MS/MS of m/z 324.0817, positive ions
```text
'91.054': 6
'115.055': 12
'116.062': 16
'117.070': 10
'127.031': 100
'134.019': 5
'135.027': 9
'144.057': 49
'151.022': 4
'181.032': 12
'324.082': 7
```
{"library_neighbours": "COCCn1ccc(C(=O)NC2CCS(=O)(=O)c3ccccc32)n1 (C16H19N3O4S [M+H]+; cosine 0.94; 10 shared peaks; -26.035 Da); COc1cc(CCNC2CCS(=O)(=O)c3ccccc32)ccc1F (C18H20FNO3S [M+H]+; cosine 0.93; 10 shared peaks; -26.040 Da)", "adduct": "[M+H]+", "candidate_formulas": "C7H20ClFN5O2PS (-1.1 ppm), C14H14FN3O3S (+1.3 ppm), C12H14ClN7S (+7.5 ppm); 71 CHNOPSFCl formulas within 10 ppm", "formula": "C14H14FN3O3S", "smiles": "Cc1[nH]nc(C(=O)NC2CCS(=O)(=O)c3ccccc32)c1F", "name": "N-(1,1-dioxo-3,4-dihydro-2H-1lambda6-benzothiopyran-4-yl)-4-fluoro-5-methyl-1H-pyrazole-3-carboxamide", "instrument": "Bruker timsTOF Pro 2", "collision_energy": "stepped 20/40/60 eV", "ccs": "169.2"}
